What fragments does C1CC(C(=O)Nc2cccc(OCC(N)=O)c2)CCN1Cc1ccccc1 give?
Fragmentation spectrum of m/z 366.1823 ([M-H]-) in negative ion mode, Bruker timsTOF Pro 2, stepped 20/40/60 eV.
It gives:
366.1827:100[C21H24N3O3-] 309.1632:33[C19H21N2O2-] 308.1767:33[C19H22N3O-] 134.0243:27[C7H4NO2-] 108.0457:10[C6H6NO-] 107.0614:7[C6H7N2-] 217.0988:4[C12H13N2O2-] 165.0674:3[C8H9N2O2-]
CCS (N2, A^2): 201.5
